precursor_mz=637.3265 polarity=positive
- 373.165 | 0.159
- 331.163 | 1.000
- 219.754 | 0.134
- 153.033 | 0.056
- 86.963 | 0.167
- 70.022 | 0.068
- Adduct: [2M+Na]+
- Give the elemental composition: C19H21N3O
- SMILES: CCC(Cc1ccccc1)N(C)C(=O)c1cccc2cn[nH]c12
- Library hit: N-methyl-N-(1-phenylbutan-2-yl)-1H-indazole-7-carboxamide
- Which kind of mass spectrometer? Bruker timsTOF Pro 2
- Energy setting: stepped 20/40/60 eV
- CCS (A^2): 287.9
